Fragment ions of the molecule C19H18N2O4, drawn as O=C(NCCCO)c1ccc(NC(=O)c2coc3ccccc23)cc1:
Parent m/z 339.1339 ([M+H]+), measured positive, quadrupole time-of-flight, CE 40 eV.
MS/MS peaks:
big peaks, above 30% of base peak:
120.045 [C7H6NO+]
mid-size peaks, 5-30%:
92.050 [C6H6N+]	177.103 [C10H13N2O+]
small peaks, below 5%:
145.029 [C9H5O2+]
